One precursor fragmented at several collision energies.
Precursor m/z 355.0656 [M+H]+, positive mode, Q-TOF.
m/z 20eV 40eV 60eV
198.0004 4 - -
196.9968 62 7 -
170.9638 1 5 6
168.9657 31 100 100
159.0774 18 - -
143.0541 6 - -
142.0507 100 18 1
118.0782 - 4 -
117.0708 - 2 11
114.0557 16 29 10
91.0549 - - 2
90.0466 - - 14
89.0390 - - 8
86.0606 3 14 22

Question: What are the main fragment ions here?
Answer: 196.9968 C9H10Br+, 159.0774 C6H11N2O3+, 142.0507 C6H8NO3+, 117.0708 C9H9+, 114.0557 C5H8NO2+, 86.0606 C4H8NO+
Question: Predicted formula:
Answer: C15H19BrN2O3
Question: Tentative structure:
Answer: O=C(CN1CCOCC1=O)NC(C)(C)c1ccccc1Br
